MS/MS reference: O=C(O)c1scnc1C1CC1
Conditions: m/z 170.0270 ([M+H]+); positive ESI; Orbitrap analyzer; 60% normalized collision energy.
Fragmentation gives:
m/z;intensità;assegnazione
97.0103;1.00;
53.0383;0.45;
58.9947;0.29;
44.9791;0.23;
70.9946;0.18;
80.0491;0.16;
86.0055;0.15;C3H4NS+
68.9790;0.09;C3HS+
65.0382;0.08;
62.9895;0.08;
124.0211;0.07;C6H6NS+
116.0161;0.05;C4H6NOS+
43.0177;0.05;
98.0055;0.04;C4H4NS+
114.0004;0.04;C4H4NOS+
46.9948;0.04;
55.0539;0.04;
61.0104;0.03;
100.0213;0.03;C4H6NS+
